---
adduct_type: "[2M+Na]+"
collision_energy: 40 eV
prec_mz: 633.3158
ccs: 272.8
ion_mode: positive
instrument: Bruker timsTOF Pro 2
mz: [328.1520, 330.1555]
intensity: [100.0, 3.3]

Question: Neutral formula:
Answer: C17H23NO4
